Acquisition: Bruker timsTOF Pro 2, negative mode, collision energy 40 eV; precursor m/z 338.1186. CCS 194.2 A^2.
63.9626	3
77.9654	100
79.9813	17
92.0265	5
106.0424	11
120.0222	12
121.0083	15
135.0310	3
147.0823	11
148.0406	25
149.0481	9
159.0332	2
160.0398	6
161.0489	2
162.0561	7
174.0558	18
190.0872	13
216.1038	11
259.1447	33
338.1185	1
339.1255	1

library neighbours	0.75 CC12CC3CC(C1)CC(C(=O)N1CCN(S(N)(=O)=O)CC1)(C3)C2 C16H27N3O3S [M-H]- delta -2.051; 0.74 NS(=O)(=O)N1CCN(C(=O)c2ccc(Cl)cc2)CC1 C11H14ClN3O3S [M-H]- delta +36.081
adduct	[M-H]-
formula	C15H21N3O4S
groups	amide; sulfonamide; benzene ring; piperazine
smiles	c1cc(OCC2CC2)ccc1C(=O)N1CCN(S(N)(=O)=O)CC1
